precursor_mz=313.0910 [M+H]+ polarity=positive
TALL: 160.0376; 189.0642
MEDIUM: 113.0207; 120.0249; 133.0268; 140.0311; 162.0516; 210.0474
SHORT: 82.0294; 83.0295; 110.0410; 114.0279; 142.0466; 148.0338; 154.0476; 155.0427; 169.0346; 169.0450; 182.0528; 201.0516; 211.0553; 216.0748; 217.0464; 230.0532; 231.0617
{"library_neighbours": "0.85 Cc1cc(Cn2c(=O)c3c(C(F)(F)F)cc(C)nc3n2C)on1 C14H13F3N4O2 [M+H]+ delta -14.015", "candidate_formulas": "C13H11F3N4O2 (+1.0 ppm), C9H16F4O7 (+1.6 ppm), C11H8N10O2 (+1.8 ppm), C16H13FN4S (-2.5 ppm), C7H16ClF3N4O4 (+8.0 ppm); 62 CHNOPSFCl formulas within 10 ppm", "formula": "C13H11F3N4O2", "fragments": "210.0474 C9H6F2N3O+, 182.0528 C8H6F2N3+", "smiles": "Cc1cc(C(F)(F)F)c2c(=O)n(Cc3ccon3)n(C)c2n1", "instrument": "Bruker timsTOF Pro 2", "collision_energy": "60 eV", "ccs": "160.9"}
